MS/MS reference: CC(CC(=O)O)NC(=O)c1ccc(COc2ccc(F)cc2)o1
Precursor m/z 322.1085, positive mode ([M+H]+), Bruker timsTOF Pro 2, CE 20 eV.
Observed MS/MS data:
69.033 4 C4H5O+
219.046 100 C12H8FO3+
236.072 29 C12H11FNO3+
262.088 97 C14H13FNO3+
304.098 45 C16H15FNO4+
322.109 15 C16H17FNO5+
Ion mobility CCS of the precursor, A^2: 174.5
